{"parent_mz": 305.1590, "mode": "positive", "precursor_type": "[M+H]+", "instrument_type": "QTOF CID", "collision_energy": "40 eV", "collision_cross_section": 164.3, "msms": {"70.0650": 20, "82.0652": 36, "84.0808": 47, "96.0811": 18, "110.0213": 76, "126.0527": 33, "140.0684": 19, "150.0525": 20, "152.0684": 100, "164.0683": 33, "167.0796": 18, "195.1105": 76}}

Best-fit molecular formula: C13H19F3N4O
Canonical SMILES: FC(F)(F)CN1CCCN(Cc2noc(C3CC3)n2)CC1
